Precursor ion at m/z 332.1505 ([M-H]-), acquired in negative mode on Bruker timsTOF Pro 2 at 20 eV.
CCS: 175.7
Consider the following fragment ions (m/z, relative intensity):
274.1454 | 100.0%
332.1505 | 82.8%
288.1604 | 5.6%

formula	C18H23NO5
precursor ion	C18H22NO5-
fragments	288.1604 C17H22NO3-, 274.1454 C16H20NO3-
smiles	CC1N(C(=O)c2cccc(OCC(=O)O)c2)CCC12CCOCC2
